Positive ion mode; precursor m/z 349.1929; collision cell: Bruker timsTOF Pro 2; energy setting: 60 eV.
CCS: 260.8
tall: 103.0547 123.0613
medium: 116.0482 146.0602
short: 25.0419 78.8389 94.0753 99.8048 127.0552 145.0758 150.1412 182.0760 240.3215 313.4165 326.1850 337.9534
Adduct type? [M+H]+. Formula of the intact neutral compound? C19H25FN2O3. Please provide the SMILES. O=C1C(O)CCCCN1CC(=O)N(CCc1cccc(F)c1)C1CC1.
